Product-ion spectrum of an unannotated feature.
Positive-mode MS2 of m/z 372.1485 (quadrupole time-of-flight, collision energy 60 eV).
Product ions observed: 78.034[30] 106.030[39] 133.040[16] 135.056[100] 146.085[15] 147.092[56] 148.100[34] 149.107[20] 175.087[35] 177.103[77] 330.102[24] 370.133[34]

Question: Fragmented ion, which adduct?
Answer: [M+H]+
Question: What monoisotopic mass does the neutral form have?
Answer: 371.1401
Question: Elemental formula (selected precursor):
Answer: C20H23ClN3O2+
Question: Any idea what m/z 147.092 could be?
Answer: C9H11N2+
Question: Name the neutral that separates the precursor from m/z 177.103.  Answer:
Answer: C10H10ClNO
Question: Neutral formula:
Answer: C20H22ClN3O2
Question: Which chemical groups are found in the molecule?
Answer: amide, aniline nitrogen, benzene ring, pyridine, morpholine, pyrrolidine, aryl chloride
Question: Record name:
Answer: 2-(4-chlorophenyl)-4-[6-(pyrrolidin-1-yl)pyridine-3-carbonyl]morpholine
Question: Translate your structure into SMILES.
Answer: c1cc(C(=O)N2CCOC(c3ccc(Cl)cc3)C2)cnc1N1CCCC1
